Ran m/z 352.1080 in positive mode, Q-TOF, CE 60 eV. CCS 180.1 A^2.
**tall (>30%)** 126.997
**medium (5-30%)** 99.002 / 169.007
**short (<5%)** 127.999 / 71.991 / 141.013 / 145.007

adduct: [M+H]+
formula: C14H17N5O4S
fragments: 169.007 C6H5N2O2S+, 126.997 C4H3N2OS+, 99.002 C3H3N2S+
smiles: COC1CC(c2nc(C)no2)N(C(=O)c2csc(NC(C)=O)n2)C1
